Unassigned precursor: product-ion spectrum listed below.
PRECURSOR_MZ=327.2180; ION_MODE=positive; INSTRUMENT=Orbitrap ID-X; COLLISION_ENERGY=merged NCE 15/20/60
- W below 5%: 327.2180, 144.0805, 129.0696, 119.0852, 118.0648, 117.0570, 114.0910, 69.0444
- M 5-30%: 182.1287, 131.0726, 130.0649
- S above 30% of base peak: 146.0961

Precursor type [M+H]+; M(neutral) = 327.2180 - 1.0073 = 326.2107 Da.
Searched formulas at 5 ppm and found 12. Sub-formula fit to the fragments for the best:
C19H26N4O +0.2 ppm, 100%
C9H24F2N10O +1.4 ppm, 89%
C16H27FN4O2 -3.3 ppm, 94%
C12H23FN10 +4.9 ppm, 94%
m/z 182.1287 cannot arise from C12H23FN10, but from C19H26N4O it is readily C9H16N3O+.
Scoring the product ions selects C19H26N4O (mass error +0.2 ppm, RDBE 9).
Fragments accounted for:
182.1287 C9H16N3O+, loss of C10H11N
146.0961 C10H12N+, loss of C9H15N3O
131.0726 C9H9N+, loss of C10H18N3O
130.0649 C9H8N+, loss of C10H19N3O
Likely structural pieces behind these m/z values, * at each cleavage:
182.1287 *NC1CC(Cn2ccnc2)CC1O
146.0961 *Cc1cccc2c1NCCC2
131.0726 *c1cccc2c1NCCC2
130.0649 *c1cccc2c1NCCC2
The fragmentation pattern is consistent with c1cncn1CC1CC(O)C(NCc2cccc3c2NCCC3)C1, formula C19H26N4O.
